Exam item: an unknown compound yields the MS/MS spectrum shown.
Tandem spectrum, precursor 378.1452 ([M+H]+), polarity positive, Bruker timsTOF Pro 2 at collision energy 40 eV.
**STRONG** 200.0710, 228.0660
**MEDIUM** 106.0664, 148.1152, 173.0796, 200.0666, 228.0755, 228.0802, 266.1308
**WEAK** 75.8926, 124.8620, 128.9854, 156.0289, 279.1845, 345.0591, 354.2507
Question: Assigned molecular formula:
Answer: C21H19N3O4
Question: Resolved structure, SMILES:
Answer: Cc1ccc(C(=O)Nc2ccc(CC(N)=O)cc2)cc1NC(=O)c1ccco1
Question: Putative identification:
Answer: N-(5-{[4-(carbamoylmethyl)phenyl]carbamoyl}-2-methylphenyl)furan-2-carboxamide
